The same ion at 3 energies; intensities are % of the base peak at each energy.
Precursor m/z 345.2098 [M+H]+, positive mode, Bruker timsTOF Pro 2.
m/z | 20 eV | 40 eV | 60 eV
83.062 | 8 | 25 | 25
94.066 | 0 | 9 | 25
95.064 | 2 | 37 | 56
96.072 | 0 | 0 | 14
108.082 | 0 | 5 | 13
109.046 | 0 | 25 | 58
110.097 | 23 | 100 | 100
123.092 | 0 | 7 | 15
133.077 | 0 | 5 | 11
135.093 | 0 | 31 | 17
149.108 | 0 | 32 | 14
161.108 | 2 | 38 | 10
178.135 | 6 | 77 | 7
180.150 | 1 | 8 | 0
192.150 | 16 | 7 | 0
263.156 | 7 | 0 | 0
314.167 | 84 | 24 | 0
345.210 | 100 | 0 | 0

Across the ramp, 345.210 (C19H26FN4O+) is the base peak at the low end and 110.097 (C7H12N+) at the high end.
Main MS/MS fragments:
314.167 C18H21FN3O+; 110.097 C7H12N+; 109.046 C7H6F+; 83.062 C4H7N2+
What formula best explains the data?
C19H25FN4O
Putative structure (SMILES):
CN1CCCC(CNC(=O)Cc2ccc(F)cc2)C1c1cncn1C
